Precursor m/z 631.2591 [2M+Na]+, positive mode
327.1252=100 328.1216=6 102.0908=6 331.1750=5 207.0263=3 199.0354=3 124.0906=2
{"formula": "C15H20N4OS", "fragments": "327.1252 C15H20N4NaOS+; 102.0908 C5H12NO+", "smiles": "CNC(=O)C1CCCN1Cc1c(C2CC2)nc2sccn12", "instrument": "Bruker timsTOF Pro 2", "collision_energy": "stepped 20/40/60 eV", "ccs": "236.5"}
